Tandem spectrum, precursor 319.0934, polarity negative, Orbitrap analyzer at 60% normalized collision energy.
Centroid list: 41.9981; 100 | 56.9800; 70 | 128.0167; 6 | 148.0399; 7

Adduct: [M-H]-
Neutral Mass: 320.1006
Formula: C13H18F2N2O3S
Precursor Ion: C13H17F2N2O3S-
Fragments: 41.9981 CNO-
Diagnostic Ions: 41.9981 = cyanate
Smiles: COCc1ncc(C(=O)NCC2(O)CCC(F)(F)CC2)s1
